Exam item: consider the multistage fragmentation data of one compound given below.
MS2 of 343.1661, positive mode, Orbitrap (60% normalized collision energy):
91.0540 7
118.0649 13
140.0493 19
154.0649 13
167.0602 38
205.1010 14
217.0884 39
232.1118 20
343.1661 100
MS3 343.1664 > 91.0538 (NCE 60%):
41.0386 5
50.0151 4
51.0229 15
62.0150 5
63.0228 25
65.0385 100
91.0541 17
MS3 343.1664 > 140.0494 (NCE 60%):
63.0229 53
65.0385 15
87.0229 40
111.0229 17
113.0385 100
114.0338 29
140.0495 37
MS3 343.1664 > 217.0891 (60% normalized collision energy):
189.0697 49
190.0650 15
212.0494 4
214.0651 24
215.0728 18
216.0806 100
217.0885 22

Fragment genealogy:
C20H19N6+ -(C13H12N6)-> C7H7+
{"adduct": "[M+H]+", "formula": "C20H18N6", "smiles": "Cc1ccc(-c2nc3c(N)nnc(N)c3nc2-c2ccc(C)cc2)cc1", "name": "8-amino-2,3-bis(4-methylphenyl)pyrazino[2,3-d]pyridazin-5-ylamine"}
